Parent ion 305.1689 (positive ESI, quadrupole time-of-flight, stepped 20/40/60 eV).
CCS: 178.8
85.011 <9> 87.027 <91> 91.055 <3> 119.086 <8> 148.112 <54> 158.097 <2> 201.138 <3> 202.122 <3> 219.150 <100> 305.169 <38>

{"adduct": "[M+H]+", "formula": "C17H24N2OS", "fragments": "219.150 C13H19N2O+, 148.112 C10H14N+, 119.086 C9H11+, 87.027 C4H7S+, 85.011 C4H5S+", "rdbe": "7", "smiles": "Cc1cc(C)c(N2CCC(NC3CCSC3)C2=O)c(C)c1"}
